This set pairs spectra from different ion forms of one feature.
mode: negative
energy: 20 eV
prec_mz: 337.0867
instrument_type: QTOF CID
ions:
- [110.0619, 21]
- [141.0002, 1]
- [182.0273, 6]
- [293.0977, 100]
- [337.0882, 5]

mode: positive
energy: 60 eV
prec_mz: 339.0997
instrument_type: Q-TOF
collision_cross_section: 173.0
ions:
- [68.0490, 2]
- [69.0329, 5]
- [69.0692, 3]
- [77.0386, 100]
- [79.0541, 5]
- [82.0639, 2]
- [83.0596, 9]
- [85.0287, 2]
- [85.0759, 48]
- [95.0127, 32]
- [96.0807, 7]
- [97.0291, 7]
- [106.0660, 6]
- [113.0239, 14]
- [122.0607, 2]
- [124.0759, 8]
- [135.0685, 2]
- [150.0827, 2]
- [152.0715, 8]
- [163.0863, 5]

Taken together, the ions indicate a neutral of 338.0940 from 337.0867 as [M-H]-; 338.0924 from 339.0997 as [M+H]+.
Q: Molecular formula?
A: C15H18N2O5S
Q: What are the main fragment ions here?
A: from the [M+H]+ precursor, 113.0239 C5H5O3+; 95.0127 C5H3O2+; 85.0759 C4H9N2+; 83.0596 C4H7N2+; 77.0386 C6H5+
Q: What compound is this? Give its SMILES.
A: O=C(O)C1(C(=O)N2CCN(S(=O)(=O)c3ccccc3)CC2)CC1
Q: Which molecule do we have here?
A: 1-[4-(benzenesulfonyl)piperazine-1-carbonyl]cyclopropane-1-carboxylic acid
